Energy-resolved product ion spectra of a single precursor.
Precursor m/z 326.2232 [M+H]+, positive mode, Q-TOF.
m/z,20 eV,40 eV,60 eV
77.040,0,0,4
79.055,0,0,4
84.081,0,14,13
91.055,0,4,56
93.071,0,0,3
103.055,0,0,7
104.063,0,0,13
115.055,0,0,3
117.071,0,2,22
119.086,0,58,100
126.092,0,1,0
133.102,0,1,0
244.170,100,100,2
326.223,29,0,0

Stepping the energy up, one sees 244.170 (C16H22NO+) lose its lead to 119.086 (C9H11+).
1. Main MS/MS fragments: 244.170 C16H22NO+, 119.086 C9H11+, 117.071 C9H9+, 104.063 C8H8+, 91.055 C7H7+, 84.081 C5H10N+
2. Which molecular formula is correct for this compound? C20H27N3O
3. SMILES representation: CCc1ccc(CCC(=O)N2CCCC2Cn2ccnc2C)cc1
